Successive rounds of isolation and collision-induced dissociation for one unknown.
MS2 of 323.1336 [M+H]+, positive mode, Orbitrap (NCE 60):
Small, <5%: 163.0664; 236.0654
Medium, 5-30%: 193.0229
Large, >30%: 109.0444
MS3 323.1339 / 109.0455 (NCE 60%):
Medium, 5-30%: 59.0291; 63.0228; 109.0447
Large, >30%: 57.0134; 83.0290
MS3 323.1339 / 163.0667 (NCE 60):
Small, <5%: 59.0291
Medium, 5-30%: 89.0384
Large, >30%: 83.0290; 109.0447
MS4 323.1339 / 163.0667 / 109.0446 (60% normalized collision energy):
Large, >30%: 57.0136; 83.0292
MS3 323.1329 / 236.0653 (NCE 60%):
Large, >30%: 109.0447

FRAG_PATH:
C15H20FN4OS+, minus C8H14N4OS gives C7H6F+
C15H20FN4OS+, minus C4H9NO gives C11H11FN3S+
Predicted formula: C15H19FN4OS
Deduced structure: CN(CC(=O)NC(C)C)c1nnc(Cc2ccc(F)cc2)s1
Any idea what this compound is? 2-({5-[(4-fluorophenyl)methyl]-1,3,4-thiadiazol-2-yl}(methyl)amino)-N-(propan-2-yl)acetamide
